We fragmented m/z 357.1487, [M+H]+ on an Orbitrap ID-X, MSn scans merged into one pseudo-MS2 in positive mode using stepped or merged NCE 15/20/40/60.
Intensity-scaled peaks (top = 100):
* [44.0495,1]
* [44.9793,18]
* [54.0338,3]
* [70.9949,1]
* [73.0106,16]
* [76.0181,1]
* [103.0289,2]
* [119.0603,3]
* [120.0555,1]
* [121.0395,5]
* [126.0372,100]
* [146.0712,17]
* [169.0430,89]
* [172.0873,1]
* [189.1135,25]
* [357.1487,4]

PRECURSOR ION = C17H21N6OS+
FRAGMENTS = 189.1135 C10H13N4+; 169.0430 C7H9N2OS+; 146.0712 C8H8N3+; 126.0372 C6H8NS+; 119.0603 C7H7N2+
FORMULA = C17H20N6OS
SMILES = Cc1csc(C(C)NC(=O)N2CCN(c3ccc(C#N)cn3)CC2)n1
